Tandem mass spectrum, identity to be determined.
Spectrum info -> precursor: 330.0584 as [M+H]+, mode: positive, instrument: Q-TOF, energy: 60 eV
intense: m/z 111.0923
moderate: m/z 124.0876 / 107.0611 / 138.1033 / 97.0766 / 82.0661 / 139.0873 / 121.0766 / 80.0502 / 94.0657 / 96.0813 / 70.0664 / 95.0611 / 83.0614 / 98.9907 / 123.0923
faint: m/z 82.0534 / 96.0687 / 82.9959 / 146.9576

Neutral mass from [M+H]+: 330.0584 - 1.0073 = 329.0511 Da.
Accurate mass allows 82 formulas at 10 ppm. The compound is C12H15N3O4S2 (+2.2 ppm, 7 rings plus double bonds).
Main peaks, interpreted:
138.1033 C7H12N3+, loss of C5H4O4S2
124.0876 C6H10N3+, loss of C6H6O4S2
111.0923 C6H11N2+, loss of C6H5NO4S2
107.0611 C6H7N2+, loss of C6H9NO4S2
97.0766 C5H9N2+, loss of C7H7NO4S2
Q: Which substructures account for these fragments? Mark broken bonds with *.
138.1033 *NC(*)c1c(C)nn(C)c1C
111.0923 *c1c(C)nn(C)c1C
107.0611 *c1c(C)nn(C)c1C
Output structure Cc1nn(C)c(C)c1C(NS(=O)(=O)c1cccs1)C(=O)O, formula C12H15N3O4S2.
